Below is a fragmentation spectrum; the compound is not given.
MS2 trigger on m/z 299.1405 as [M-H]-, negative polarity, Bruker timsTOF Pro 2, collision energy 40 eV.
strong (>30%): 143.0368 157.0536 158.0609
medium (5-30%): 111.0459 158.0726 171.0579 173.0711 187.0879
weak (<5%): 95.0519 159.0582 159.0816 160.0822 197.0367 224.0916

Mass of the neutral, [M-H]- basis: 299.1405 + 1.0073 = 300.1478 Da
A 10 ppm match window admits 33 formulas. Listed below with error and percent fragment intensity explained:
C17H20N2O3 +1.3 ppm, 97%
C10H17FN8O2 +6.4 ppm, 72%
C15H17FN6 -7.0 ppm, 83%
C15H19F3N2O +9.4 ppm, 86%
Discriminating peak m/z 111.0459: C17H20N2O3 explains as C6H7O2-; C15H19F3N2O has no candidate.
Selected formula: C17H20N2O3 (error +1.3 ppm, RDBE 9).
Given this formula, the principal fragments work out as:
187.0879 C11H11N2O-, loss of C6H8O2
173.0711 C10H9N2O-, loss of C7H10O2
171.0579 C10H7N2O-, loss of C7H12O2
158.0609 C10H8NO-, loss of C7H11NO2
157.0536 C10H7NO-, loss of C7H12NO2
143.0368 C9H5NO-, loss of C8H14NO2
111.0459 C6H7O2-, loss of C11H12N2O
95.0519 C6H7O-, loss of C11H12N2O2
Fragment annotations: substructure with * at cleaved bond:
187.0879 *NCc1cc(OC)nc2ccccc12
173.0711 *NCc1cc(O*)nc2ccccc12
171.0579 *NCc1cc(O*)nc2ccccc12
158.0609 *c1cc(OC)nc2ccccc12
Note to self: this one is COc1cc(CNC(=O)C2CC(C)(O)C2)c2ccccc2n1, C17H20N2O3.
